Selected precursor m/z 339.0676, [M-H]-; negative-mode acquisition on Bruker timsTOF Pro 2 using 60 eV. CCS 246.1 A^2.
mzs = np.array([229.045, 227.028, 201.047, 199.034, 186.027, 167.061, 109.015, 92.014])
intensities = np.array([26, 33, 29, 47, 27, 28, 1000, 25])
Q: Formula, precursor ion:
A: C15H11N6O2S-
Q: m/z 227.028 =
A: C12H7N2OS-
Q: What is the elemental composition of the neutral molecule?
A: C15H12N6O2S
Q: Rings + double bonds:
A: 13
Q: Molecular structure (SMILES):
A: Cc1nc(-c2ccco2)nc2sc(C(=O)Nc3nnc[nH]3)c(C)c12
Q: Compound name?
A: 2-(furan-2-yl)-4,5-dimethyl-N-(4H-1,2,4-triazol-3-yl)thieno[2,3-d]pyrimidine-6-carboxamide
